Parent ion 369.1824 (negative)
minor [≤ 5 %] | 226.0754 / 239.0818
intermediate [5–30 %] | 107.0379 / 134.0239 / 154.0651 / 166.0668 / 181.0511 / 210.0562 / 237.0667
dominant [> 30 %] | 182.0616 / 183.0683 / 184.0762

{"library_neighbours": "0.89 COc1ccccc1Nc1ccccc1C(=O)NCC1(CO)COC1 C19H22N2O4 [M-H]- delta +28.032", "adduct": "[M-H]-", "neutral_mass": "370.1893", "formula": "C21H26N2O4", "smiles": "COc1ccccc1Nc1ccccc1C(=O)NCC1(CCO)CCOC1", "instrument": "Bruker timsTOF Pro 2", "collision_energy": "60 eV", "ccs": "189.3"}
